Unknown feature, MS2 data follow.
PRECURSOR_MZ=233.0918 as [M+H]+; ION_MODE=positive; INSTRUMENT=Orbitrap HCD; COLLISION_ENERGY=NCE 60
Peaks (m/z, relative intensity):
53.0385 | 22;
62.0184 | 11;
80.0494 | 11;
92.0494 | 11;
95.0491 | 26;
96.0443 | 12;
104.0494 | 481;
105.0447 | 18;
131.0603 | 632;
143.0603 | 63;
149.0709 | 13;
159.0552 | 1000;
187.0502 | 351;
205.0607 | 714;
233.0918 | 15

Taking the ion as [M+H]+, the neutral mass is 233.0918 - 1.0073 = 232.0845 Da.
Only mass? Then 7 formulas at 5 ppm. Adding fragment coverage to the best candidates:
C10H14F2N2S -0.2 ppm, 38%
C12H12N2O3 -1.2 ppm, 100%
C9H16ClF3O +1.5 ppm, 0%
C7H13ClN6O +2.5 ppm, 13%
C6H13N6O2P +3.3 ppm, 78%
Best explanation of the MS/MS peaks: C12H12N2O3 (-1.2 ppm, RDBE 8).
Fragments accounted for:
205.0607 C10H9N2O3+, loss of ethylene (C2H4)
187.0502 C10H7N2O2+, loss of C2H6O
159.0552 C9H7N2O+, loss of C3H6O2 (methyl acetate or propionic acid)
143.0603 C9H7N2+, loss of C3H6O3
131.0603 C8H7N2+, loss of C4H6O3
Putative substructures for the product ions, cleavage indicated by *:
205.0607 *n1cc(C(=O)O)c(=O)c2ccc(C)nc21
187.0502 *C(=O)c1cn(*)c2nc(C)ccc2c1=O
159.0552 *c1cn(*)c2nc(C)ccc2c1=O
Biosynthetic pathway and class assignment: Alkaloids > Nicotinic acid alkaloids
From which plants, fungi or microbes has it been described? Phaseolus vulgaris
The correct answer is nalidixic acid, C12H12N2O3, SMILES CCn1cc(C(=O)O)c(=O)c2ccc(C)nc21.
